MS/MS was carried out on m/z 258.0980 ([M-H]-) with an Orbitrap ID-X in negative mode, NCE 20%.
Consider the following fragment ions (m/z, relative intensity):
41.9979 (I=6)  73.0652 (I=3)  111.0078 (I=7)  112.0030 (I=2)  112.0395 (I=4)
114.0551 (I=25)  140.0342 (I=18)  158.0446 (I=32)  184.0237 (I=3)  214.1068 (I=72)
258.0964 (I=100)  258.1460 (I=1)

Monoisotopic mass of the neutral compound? 259.1056. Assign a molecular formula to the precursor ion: C11H16NO6-. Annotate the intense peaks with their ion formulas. 214.1068 C10H16NO4-; 184.0237 C7H6NO5-; 158.0446 C6H8NO4-; 140.0342 C6H6NO3-; 114.0551 C5H8NO2-; 112.0395 C5H6NO2-; 111.0078 C5H3O3-; 41.9979 CNO-. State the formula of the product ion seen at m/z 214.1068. C10H16NO4-. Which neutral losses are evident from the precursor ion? CO2 (carbon dioxide) to 214.1068; C5H8O2 (a Boc group, as isobutene + CO2) to 158.0446. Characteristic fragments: 41.9979 = cyanate. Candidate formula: C11H17NO6. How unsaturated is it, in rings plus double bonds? 4. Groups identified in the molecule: carboxylic acid; carbamate; pyrrolidine. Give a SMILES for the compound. CC(C)(C)OC(=O)N1CCC(C(=O)O)C1C(=O)O.
